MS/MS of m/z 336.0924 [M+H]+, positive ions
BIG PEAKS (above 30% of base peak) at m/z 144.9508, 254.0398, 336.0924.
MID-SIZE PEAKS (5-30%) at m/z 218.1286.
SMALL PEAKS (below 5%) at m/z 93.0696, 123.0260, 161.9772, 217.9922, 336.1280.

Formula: C16H18ClN3OS
Rdbe: 9
Smiles: Cc1cnn(C2CC3CCC(C2)N3C(=O)c2ccc(Cl)s2)c1
Instrument: Orbitrap ID-X
Collision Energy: NCE 20%
